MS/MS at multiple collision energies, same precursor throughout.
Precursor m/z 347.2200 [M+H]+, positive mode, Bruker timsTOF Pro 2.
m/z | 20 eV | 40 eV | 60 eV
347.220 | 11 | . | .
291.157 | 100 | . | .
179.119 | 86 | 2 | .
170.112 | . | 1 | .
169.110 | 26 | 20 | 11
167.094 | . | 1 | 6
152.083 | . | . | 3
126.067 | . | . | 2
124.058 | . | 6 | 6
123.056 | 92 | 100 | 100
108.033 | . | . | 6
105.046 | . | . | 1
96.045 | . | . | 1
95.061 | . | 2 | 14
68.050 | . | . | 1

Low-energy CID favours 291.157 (C13H19N6O2+), whereas high-energy CID favours 123.056 (C6H7N2O+).
Assigned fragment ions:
291.157 C13H19N6O2+, 179.119 C10H15N2O+, 169.110 C7H13N4O+, 123.056 C6H7N2O+, 95.061 C5H7N2+
Which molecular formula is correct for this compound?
C17H26N6O2
Compound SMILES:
C1CC(c2nc(=O)[nH][nH]2)CCN1C(=O)c1cnn(C(C)(C)C)c1CC
